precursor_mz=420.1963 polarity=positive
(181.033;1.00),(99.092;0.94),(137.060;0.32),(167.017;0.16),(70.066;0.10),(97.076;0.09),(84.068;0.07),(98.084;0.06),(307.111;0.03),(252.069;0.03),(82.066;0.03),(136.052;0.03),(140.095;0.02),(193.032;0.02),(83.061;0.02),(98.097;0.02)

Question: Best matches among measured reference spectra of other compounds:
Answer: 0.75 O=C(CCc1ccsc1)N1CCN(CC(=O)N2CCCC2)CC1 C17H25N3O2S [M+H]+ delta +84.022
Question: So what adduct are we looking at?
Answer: [M+H]+
Question: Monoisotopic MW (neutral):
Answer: 419.1879
Question: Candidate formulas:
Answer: C15H31F2N3O6S (-2.7 ppm), C21H29N3O4S (+2.7 ppm), C22H22FN7O (+4.9 ppm); 119 CHNOPSFCl formulas within 10 ppm
Question: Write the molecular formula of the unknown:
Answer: C21H29N3O4S
Question: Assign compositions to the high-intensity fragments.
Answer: 181.033 C9H9O2S+, 167.017 C8H7O2S+, 137.060 C8H9O2+, 99.092 C5H11N2+, 70.066 C4H8N+
Question: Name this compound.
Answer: 2-(2,3-dihydro-1,4-benzodioxin-6-ylsulfanyl)-1-{4-[2-oxo-2-(piperidin-1-yl)ethyl]piperazin-1-yl}ethan-1-one
Question: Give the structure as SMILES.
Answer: O=C(CSc1ccc2c(c1)OCCO2)N1CCN(CC(=O)N2CCCCC2)CC1
Question: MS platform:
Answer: Bruker timsTOF Pro 2
Question: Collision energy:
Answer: 60 eV
Question: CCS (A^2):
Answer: 201.3
